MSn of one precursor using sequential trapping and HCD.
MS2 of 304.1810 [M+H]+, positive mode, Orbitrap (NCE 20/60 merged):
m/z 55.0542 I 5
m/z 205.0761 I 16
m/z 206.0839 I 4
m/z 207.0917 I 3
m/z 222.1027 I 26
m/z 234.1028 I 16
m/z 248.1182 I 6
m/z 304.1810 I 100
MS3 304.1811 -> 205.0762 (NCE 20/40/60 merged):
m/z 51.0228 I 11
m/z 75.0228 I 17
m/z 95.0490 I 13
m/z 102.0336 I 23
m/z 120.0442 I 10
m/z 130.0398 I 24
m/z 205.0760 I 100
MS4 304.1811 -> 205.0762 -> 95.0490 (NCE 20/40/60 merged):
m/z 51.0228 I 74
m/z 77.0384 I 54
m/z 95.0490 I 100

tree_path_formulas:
C20H22N3+ -(C6H13N)-> C14H9N2+
Q: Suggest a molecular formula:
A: C20H21N3
Q: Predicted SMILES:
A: N1(c2nc(-c3ccccc3)nc3ccccc23)CCCCC1C
